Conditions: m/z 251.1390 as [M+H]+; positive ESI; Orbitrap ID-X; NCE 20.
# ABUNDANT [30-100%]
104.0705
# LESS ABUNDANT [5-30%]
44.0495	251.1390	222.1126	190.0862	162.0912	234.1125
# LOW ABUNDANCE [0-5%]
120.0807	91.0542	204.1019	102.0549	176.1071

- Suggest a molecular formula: C13H18N2O3
- Groups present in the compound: ester; amide; methoxy; primary amine; benzene ring
- Identify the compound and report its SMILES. COC(=O)C(C)NC(=O)C(CN)c1ccccc1
